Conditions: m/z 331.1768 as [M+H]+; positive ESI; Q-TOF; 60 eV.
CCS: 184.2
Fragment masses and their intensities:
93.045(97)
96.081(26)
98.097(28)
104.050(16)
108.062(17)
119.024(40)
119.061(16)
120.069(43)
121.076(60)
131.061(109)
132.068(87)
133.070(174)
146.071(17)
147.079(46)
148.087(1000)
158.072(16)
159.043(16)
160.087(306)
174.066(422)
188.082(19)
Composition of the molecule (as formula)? C17H22N4O3. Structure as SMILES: COC1CCCCN(CC(=O)Nc2ccc3nc(C)cn3c2)C1=O.
